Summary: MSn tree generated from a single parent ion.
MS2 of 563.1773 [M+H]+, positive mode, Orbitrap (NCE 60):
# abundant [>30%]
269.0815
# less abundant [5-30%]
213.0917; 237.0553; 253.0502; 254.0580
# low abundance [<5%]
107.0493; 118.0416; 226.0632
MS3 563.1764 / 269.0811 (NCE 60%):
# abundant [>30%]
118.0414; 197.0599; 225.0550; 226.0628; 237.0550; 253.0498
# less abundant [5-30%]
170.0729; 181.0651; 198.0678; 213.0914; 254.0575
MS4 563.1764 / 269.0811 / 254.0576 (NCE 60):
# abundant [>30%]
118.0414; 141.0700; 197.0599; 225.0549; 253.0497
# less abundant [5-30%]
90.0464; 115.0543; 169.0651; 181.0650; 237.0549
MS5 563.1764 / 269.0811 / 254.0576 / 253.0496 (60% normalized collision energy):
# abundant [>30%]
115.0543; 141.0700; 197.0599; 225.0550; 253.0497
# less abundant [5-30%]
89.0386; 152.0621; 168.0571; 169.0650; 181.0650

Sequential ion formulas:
C27H31O13+, minus C11H18O9 gives C16H13O4+, minus CH3 gives C15H10O4+, minus H gives C15H9O4+
What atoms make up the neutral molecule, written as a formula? C27H30O13. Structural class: Phenylpropanoids and polyketides > Isoflavonoids > Isoflavonoid O-glycosides. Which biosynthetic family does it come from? Shikimates and Phenylpropanoids; Isoflavonoids; Isoflavones. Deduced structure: COc1ccc(-c2coc3cc(OC4OC(CO)C(O)C(O)C4OC4OCC(O)(CO)C4O)ccc3c2=O)cc1. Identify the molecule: Glycyroside. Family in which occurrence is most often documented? Fabaceae.
